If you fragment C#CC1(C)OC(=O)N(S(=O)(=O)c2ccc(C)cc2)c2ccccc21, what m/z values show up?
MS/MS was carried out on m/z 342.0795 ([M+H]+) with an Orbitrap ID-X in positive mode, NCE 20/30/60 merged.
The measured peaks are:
143.0729 100 [C10H9N+]
234.1279 72
91.0542 57 [C7H7+]
115.0544 43 [C9H7+]
139.0209 39 [C7H7OS+]
142.0650 38 [C10H8N+]
219.1045 26
155.0157 23 [C7H7O2S+]
218.0973 22
204.0815 21
187.0626 18 [C11H9NO2+]
109.0646 17
158.0596 13 [C10H8NO+]
65.0386 8
130.0653 8 [C9H8N+]
116.0623 7 [C9H8+]
111.0266 6 [C6H7S+]
103.0545 6 [C8H7+]
